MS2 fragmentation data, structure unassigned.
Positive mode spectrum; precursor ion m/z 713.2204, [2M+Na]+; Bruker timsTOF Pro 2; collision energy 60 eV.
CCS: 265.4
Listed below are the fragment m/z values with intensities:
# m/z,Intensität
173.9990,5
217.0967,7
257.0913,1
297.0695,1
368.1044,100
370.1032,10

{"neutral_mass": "345.1147", "precursor_ion": "C34H38N6NaO6S2+", "fragments": "173.9990 C7H5NNaOS+", "formula": "C17H19N3O3S", "rdbe": "10", "groups": "amide, methoxy, thioether, benzene ring, pyridine", "smiles": "COc1ccc(N(CCC(N)=O)C(=O)CSc2ccccn2)cc1", "name": "3-[N-(4-methoxyphenyl)-2-(pyridin-2-ylsulfanyl)acetamido]propanamide"}
